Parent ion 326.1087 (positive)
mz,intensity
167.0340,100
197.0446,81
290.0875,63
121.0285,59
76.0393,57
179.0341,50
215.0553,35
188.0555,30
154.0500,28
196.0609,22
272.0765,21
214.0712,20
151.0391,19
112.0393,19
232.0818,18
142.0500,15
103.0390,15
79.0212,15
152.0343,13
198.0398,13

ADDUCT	[M+H]+
FORMULA	C11H19NO10
CLASS	Organic oxygen compounds > Organooxygen compounds > Carbohydrates and carbohydrate conjugates
NP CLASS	Carbohydrates > Aminosugars and aminoglycosides > Aminosugars
SMILES	OC1(C(=O)O)CC(O)C(NC(=O)CO)C(C(O)C(O)CO)O1
NAME	3,5-Dideoxy-5-((Hydroxyacetyl)amino)-D-glycero-D-galacto-2-nonulosonic Acid
REPORTED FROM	Homo sapiens
INSTRUMENT	Orbitrap ID-X
COLLISION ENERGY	NCE 20%
